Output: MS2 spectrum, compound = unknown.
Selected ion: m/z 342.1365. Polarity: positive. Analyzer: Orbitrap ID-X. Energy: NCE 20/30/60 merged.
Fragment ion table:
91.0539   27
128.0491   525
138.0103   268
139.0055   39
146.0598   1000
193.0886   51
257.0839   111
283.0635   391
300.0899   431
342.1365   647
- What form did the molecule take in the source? [M+H]+
- Elemental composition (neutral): C19H20ClN3O
- Annotated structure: C(=O)(NC(C)C)N1CC(c2ccccc2)C(c2ccc(Cl)cc2)=N1
